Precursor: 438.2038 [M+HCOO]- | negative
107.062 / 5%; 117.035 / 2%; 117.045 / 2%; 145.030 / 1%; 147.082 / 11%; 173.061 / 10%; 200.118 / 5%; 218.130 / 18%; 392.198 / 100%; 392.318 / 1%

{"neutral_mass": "393.2052", "candidate_formulas": "C23H27N3O3 (+0.9 ppm), C21H29F2N3S (+1.5 ppm), C20H28FN3O4 (-2.0 ppm), C19H33ClFNO4 (-6.7 ppm), C11H24F5N9O (+8.1 ppm); 61 CHNOPSFCl formulas within 10 ppm", "formula": "C23H27N3O3", "smiles": "NC(=O)C1CCN(c2ccccc2NC(=O)CC2CCOc3ccccc32)CC1", "name": "1-{2-[2-(3,4-dihydro-2H-1-benzopyran-4-yl)acetamido]phenyl}piperidine-4-carboxamide", "instrument": "Bruker timsTOF Pro 2", "collision_energy": "stepped 20/40/60 eV", "ccs": "204.3"}
